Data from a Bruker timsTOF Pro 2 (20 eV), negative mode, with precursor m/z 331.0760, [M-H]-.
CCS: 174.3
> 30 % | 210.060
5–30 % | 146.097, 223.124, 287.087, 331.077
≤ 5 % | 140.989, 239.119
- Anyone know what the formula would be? C16H16N2O4S
- Moieties: carboxylic acid, aniline nitrogen, sulfonamide, benzene ring, pyridine
- What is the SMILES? Cc1cc2c(cc1C)N(S(=O)(=O)c1cc(C(=O)O)ccn1)CC2
